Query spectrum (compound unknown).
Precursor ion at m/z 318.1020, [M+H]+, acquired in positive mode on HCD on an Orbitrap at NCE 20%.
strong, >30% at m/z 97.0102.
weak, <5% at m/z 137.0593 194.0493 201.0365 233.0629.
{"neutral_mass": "317.0946", "precursor_ion": "C14H16N5O2S+", "fragments": "97.0102 C5H5S+", "formula": "C14H15N5O2S", "rdbe": "10", "groups": "methoxy; benzene ring; thiophene", "smiles": "COc1cc(CNc2nn[nH]n2)ccc1OCc1cccs1"}
